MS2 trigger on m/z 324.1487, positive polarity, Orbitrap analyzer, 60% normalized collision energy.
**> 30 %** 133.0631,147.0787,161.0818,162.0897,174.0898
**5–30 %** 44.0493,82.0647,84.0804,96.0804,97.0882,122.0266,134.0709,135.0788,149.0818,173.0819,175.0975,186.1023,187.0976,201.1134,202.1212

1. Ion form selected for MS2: [M+H]+
2. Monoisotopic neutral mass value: 323.1416
3. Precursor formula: C14H22N5O2S+
4. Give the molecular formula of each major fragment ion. 202.1212 C11H14N4+; 174.0898 C9H10N4+; 162.0897 C8H10N4+; 161.0818 C8H9N4+; 133.0631 C7H7N3+
5. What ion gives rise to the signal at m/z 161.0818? C8H9N4+
6. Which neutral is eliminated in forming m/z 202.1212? C3H8NO2S
7. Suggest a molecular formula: C14H21N5O2S
8. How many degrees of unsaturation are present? 7
9. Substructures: sulfonamide; piperidine; pyrazole; pyrimidine
10. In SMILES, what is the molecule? Cc1cc(N2CCCC(N(C)S(C)(=O)=O)C2)n2nccc2n1
